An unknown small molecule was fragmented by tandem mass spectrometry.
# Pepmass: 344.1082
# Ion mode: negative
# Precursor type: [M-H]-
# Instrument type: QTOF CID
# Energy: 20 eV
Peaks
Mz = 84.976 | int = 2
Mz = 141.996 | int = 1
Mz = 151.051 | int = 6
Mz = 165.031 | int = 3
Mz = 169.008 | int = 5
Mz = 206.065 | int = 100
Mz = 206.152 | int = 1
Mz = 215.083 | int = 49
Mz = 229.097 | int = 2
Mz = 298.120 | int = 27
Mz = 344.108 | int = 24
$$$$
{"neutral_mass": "345.1147", "precursor_ion": "C17H18N3O3S-", "fragments": "298.120 C16H16N3O3-, 215.083 C12H11N2O2-, 206.065 C11H12NOS-, 169.008 C6H5N2O2S-, 151.051 C7H7N2O2-", "formula": "C17H19N3O3S", "rdbe": "10", "groups": "amide, thioether, benzene ring", "smiles": "Cc1ccc(NC(=O)C2CSCN2C(=O)c2cc(C)no2)c(C)c1"}
